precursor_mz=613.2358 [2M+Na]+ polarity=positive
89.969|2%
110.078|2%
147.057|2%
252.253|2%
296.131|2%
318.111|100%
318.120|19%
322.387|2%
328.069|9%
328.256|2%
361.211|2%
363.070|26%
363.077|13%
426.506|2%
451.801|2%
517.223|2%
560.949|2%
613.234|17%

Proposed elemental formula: C15H18FNO4. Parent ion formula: C30H36F2N2NaO8+. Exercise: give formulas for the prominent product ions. 318.111 C15H18FNNaO4+. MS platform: Bruker timsTOF Pro 2. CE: 20 eV. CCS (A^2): 226.5.
